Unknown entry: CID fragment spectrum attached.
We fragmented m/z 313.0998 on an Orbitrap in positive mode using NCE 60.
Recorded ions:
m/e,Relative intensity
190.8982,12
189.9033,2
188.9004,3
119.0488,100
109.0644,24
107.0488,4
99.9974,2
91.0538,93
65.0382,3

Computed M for [M+H]+: 313.0998 - 1.0073 = 312.0925
Accurate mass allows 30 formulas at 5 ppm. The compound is C17H16N2O2S (-2.3 ppm, 11 rings plus double bonds).
Product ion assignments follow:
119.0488 C8H7O+, loss of C9H10N2OS
107.0488 C7H7O+, loss of C10H10N2OS
91.0538 C7H7+, loss of C10H10N2O2S
Which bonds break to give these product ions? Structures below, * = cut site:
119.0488 *C(=O)c1ccccc1C
107.0488 *C(=O)c1ccccc1*
91.0538 *c1ccccc1C
Solution: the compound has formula C17H16N2O2S and SMILES CCOc1ccc2nc(NC(=O)c3ccccc3C)sc2c1.
